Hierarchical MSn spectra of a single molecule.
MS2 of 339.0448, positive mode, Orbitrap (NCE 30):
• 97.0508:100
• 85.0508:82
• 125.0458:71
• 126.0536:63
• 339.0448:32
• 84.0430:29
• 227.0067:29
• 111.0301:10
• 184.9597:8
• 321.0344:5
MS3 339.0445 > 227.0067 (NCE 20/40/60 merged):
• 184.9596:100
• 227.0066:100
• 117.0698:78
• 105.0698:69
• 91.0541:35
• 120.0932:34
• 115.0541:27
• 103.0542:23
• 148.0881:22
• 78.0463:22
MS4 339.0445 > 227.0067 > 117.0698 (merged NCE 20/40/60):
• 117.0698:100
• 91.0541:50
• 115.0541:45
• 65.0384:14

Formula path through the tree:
C13H16BrN4O2+ -(C3H4N4O)-> C10H12BrO+ -(CH3BrO)-> C9H9+
1. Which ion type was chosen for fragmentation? [M+H]+
2. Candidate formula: C13H15BrN4O2
3. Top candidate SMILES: CC(C)c1ccc(OCC(=O)Nc2ncn[nH]2)c(Br)c1
